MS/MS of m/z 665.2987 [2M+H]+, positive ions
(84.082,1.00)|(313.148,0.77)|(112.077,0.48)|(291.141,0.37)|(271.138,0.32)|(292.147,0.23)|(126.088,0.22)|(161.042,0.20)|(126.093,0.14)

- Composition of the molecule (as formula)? C14H19F3N4O2
- Determine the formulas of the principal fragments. 126.093 C7H12NO+; 112.077 C6H10NO+; 84.082 C5H10N+
- In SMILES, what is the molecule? c1(C(F)(F)F)nn(C)c(NC(=O)C2(C)CCN(C(C)=O)C2)c1C
- MS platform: Bruker timsTOF Pro 2
- Energy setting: 60 eV
- CCS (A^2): 226.5
